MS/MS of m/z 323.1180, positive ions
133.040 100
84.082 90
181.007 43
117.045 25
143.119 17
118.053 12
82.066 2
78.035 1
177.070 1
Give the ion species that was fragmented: [M+H]+
Candidate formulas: C9H21F3N4OS2 (-0.5 ppm), C14H18N4O3S (+2.4 ppm), C10H17F2N6O2P (-3.5 ppm), C9H22ClF2N4O2P (-9.2 ppm); 62 CHNOPSFCl formulas within 10 ppm
Suggest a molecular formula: C14H18N4O3S
Give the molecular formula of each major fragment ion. 181.007 C7H5N2O2S+, 143.119 C7H15N2O+, 118.053 C7H6N2+, 117.045 C7H5N2+, 84.082 C5H10N+
Characteristic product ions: 84.082 = tetrahydropyridinium (piperidine type)
What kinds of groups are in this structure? amide; sulfonamide; pyridine; piperidine
Propose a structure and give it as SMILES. [nH]1cc(S(=O)(=O)N2CCCCC2C(=O)NC)c2cccnc12
Instrument: Bruker timsTOF Pro 2
Which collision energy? 40 eV
CCS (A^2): 174.7
